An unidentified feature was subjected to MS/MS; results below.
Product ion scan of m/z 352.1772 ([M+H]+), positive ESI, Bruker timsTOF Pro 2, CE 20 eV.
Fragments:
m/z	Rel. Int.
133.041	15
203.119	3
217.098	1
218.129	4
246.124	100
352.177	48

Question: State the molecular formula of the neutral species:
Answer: C19H21N5O2
Question: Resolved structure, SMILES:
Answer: Cn1c(C#N)ccc1C(=O)N1CC2CCCC2(c2nnc(C3CC3)o2)C1
